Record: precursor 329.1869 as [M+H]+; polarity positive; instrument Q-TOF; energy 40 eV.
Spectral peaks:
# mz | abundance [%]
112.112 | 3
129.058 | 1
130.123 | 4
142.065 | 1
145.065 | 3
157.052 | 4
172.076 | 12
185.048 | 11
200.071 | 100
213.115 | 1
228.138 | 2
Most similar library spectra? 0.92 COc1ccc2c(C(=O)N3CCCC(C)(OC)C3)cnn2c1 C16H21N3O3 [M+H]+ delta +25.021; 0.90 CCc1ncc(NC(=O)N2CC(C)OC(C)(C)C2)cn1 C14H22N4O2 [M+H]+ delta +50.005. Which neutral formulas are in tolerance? C19H24N2O3 (+2.8 ppm), C16H28N2O3S (-7.4 ppm), C19H27ClF2 (+8.2 ppm); 37 CHNOPSFCl formulas within 10 ppm. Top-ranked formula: C19H24N2O3. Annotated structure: COc1cccc(-c2c[nH]cc2C(=O)N2CC(C)OC(C)(C)C2)c1.
